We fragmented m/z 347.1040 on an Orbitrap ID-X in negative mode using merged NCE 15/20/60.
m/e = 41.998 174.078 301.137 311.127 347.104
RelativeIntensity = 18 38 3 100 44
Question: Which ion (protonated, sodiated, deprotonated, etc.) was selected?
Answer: [M+Cl]-
Question: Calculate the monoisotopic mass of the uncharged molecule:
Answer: 312.1335
Question: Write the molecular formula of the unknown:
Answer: C15H16N6O2
Question: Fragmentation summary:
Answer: 311.127 C15H15N6O2-; 41.998 CNO-
Question: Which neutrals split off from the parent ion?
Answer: ClH (hydrogen chloride) to 311.127
Question: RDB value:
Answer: 11
Question: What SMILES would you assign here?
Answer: Cc1nccn1-c1cc(NCCNC(=O)c2ccco2)ncn1
